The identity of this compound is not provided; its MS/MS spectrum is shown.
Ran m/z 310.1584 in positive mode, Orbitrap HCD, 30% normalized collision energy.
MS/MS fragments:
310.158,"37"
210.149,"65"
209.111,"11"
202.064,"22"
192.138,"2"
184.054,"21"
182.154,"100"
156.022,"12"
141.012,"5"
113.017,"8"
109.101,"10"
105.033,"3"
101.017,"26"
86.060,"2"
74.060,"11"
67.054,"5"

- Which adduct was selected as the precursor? [M+H]+
- Looking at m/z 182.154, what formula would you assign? C11H20NO+
- What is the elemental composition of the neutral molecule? C15H23N3O2S
- Structure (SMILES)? O=C(CN1CCOC2(CCCCCC2)C1)Nc1nccs1
